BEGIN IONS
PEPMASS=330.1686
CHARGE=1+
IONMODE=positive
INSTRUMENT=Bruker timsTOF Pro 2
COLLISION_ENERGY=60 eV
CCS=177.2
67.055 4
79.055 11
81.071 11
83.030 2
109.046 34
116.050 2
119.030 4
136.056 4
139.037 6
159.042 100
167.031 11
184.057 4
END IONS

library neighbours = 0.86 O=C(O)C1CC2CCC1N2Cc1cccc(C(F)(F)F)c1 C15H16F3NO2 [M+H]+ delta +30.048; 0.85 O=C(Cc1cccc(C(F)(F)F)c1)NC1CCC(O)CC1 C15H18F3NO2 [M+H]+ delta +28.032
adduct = [M+H]+
candidate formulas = C13H28ClNO6 (+2.5 ppm), C17H22F3NO2 (+3.2 ppm), C15H27N3OS2 (+5.4 ppm), C20H19N5 (-8.3 ppm); 35 CHNOPSFCl formulas within 10 ppm
formula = C17H22F3NO2
fragments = 184.057 C9H8F2NO+, 159.042 C8H6F3+, 81.071 C6H9+, 67.055 C5H7+
smiles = CC1CC(CCNC(=O)Cc2cccc(C(F)(F)F)c2)CCO1
